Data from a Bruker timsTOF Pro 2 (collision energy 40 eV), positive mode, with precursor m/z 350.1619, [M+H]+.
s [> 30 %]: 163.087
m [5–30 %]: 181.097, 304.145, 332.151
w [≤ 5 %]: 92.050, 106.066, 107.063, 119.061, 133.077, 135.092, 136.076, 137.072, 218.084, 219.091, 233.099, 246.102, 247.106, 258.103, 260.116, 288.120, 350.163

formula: C19H19N5O2
smiles: O=C(Nc1c[nH]nc1-c1ccccc1)c1cc(N2CCOCC2)ccn1
